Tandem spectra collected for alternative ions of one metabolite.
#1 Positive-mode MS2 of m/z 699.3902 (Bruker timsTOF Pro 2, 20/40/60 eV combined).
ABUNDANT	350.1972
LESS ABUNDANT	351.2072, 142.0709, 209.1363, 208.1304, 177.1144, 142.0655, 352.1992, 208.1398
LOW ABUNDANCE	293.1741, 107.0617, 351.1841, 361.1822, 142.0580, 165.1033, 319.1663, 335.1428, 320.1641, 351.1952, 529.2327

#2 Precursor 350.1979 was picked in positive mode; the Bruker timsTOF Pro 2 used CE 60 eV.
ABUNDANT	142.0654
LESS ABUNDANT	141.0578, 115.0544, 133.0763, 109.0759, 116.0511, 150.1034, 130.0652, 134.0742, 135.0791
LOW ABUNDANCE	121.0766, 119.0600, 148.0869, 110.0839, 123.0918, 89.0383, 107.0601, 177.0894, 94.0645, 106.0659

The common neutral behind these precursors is 349.1915 from 699.3902 as [2M+H]+, 349.1906 from 350.1979 as [M+H]+.
Determine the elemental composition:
C20H23N5O
Q: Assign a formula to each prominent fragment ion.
from the [M+H]+ precursor, 142.0654 C10H8N+; 141.0578 C10H7N+; 133.0763 C8H9N2+; 116.0511 C8H6N+; 109.0759 C6H9N2+
Structure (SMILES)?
Cc1c(C2C(NCc3ccc4ncccc4c3)CC(=O)N2C)cnn1C
Best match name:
(4R,5S)-5-(1,5-dimethyl-1H-pyrazol-4-yl)-1-methyl-4-{[(quinolin-6-yl)methyl]amino}pyrrolidin-2-one
